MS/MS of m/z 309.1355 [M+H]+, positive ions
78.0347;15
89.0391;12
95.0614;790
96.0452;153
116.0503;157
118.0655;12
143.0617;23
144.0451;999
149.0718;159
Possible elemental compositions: C14H25FO2S2 (+0.7 ppm), C17H16N4O2 (+2.9 ppm), C16H21ClN2O2 (-3.0 ppm); 35 CHNOPSFCl formulas within 10 ppm. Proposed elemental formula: C17H16N4O2. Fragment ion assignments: 149.0718 C8H9N2O+; 144.0451 C9H6NO+; 95.0614 C5H7N2+. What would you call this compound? 3-[(1H-indol-5-yl)formamido]-N-(pyridin-4-yl)propanamide. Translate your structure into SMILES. O=C(CCNC(=O)c1ccc2[nH]ccc2c1)Nc1ccncc1. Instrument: Bruker timsTOF Pro 2. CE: 40 eV. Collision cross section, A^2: 179.5.
